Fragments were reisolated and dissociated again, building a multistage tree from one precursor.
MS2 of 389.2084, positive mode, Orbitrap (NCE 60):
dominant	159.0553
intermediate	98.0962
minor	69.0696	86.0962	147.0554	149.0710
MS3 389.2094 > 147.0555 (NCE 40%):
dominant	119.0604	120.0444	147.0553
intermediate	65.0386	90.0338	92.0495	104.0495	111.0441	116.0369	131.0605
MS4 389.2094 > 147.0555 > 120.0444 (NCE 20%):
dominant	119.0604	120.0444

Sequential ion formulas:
C22H25N6O+ -(C14H18N4)-> C8H7N2O+ -(CHN)-> C7H6NO+
adduct	[M+H]+
formula	C22H24N6O
class	Benzimidazoles
smiles	CC1CCCN1Cc1nc2ccc(NC(=O)c3ccc4c(cnn4C)c3)cc2[nH]1
